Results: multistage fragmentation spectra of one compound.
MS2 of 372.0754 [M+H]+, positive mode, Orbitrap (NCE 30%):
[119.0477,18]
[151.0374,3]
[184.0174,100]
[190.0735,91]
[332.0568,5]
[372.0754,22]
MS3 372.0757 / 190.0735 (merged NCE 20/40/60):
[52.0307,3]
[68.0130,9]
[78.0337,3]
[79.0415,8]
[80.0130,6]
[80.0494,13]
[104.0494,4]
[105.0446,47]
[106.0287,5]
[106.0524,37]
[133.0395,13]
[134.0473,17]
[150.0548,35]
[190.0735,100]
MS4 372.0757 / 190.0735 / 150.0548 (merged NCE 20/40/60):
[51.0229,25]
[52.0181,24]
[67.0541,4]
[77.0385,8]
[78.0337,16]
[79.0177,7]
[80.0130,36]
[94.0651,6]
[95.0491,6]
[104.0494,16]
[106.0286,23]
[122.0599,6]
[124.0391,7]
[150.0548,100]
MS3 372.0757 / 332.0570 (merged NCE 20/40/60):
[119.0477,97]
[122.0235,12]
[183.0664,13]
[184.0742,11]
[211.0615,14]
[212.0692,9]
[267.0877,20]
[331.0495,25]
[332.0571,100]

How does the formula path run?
C16H14N5O4S+, minus C6H4N3O2S gives C10H10N2O2+, minus C2H2N gives C8H8NO2+
C16H14N5O4S+, minus C2H2N gives C14H12N4O4S+
Question: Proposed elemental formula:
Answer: C16H13N5O4S
Question: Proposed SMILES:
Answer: N#CCN(c1ccc2c(c1)OCCO2)S(=O)(=O)c1ccc2nncn2c1
Question: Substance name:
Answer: N-(CYANOMETHYL)-N-(2,3-DIHYDRO-1,4-BENZODIOXIN-6-YL)-[1,2,4]TRIAZOLO[4,3-A]PYRIDINE-6-SULFONAMIDE
